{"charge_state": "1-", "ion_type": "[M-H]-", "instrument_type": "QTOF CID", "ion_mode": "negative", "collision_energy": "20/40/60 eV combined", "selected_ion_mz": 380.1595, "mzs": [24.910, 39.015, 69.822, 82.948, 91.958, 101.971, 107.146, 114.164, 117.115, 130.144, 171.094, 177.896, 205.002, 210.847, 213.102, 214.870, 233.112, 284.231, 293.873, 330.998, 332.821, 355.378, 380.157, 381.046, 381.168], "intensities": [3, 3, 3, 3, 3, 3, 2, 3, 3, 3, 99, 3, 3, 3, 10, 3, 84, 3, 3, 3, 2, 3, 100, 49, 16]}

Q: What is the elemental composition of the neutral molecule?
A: C19H22F3N3O2
Q: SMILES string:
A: CC(=O)NC(Cc1c[nH]c2cc(F)ccc12)C(=O)NC1CCC(F)(F)CC1
Q: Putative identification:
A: N-(4,4-difluorocyclohexyl)-2-acetamido-3-(6-fluoro-1H-indol-3-yl)propanamide
